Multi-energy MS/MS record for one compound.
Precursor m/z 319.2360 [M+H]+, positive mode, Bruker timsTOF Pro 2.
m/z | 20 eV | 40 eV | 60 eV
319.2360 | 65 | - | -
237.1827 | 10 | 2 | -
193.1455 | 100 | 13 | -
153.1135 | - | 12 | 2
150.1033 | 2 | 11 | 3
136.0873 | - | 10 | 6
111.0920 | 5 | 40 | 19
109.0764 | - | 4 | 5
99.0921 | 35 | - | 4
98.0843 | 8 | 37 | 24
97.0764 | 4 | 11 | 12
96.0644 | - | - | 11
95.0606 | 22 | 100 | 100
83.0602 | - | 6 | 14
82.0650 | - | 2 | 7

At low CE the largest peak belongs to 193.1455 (C10H17N4+); by high CE, 95.0606 (C5H7N2+) is largest.
FRAGMENTS	237.1827 C11H21N6+, 193.1455 C10H17N4+, 153.1135 C7H13N4+, 150.1033 C8H12N3+, 136.0873 C7H10N3+, 111.0920 C6H11N2+, 99.0921 C5H11N2+, 98.0843 C5H10N2+
FORMULA	C15H26N8
SMILES	CCCCn1nnnc1CN1CCN(Cc2nccn2C)CC1
NAME	1-[(1-butyl-1H-1,2,3,4-tetrazol-5-yl)methyl]-4-[(1-methyl-1H-imidazol-2-yl)methyl]piperazine
